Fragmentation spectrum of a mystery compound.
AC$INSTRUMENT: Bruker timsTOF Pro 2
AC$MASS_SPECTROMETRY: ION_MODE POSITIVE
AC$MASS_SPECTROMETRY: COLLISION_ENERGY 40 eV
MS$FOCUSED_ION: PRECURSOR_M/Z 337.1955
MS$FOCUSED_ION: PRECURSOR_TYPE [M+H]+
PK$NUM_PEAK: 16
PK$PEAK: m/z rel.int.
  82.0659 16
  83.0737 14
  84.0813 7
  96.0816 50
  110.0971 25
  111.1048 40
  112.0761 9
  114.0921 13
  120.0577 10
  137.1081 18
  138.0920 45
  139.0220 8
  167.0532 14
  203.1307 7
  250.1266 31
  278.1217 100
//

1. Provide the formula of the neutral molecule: C18H28N2O2S
2. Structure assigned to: 1-{2-[4-(methylsulfanyl)phenoxy]ethyl}-N-(propan-2-yl)piperidine-4-carboxamide
3. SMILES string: CSc1ccc(OCCN2CCC(C(=O)NC(C)C)CC2)cc1
